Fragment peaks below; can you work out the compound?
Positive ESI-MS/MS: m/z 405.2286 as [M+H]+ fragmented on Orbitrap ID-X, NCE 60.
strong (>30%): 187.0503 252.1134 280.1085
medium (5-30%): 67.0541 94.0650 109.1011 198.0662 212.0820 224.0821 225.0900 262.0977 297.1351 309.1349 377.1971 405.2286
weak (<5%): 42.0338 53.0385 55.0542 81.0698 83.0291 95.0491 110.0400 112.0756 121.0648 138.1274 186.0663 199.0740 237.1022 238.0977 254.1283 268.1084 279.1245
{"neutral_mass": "404.2212", "precursor_ion": "C24H29N4O2+", "fragments": "280.1085 C16H14N3O2+, 252.1134 C15H14N3O+, 67.0541 C5H7+", "formula": "C24H28N4O2", "rdbe": "13", "groups": "amide, benzene ring, piperidine, furan, pyrimidine", "smiles": "C1C(C(=O)NCCC2=CCCCC2)CCCN1c1ncnc2c1oc1ccccc12"}
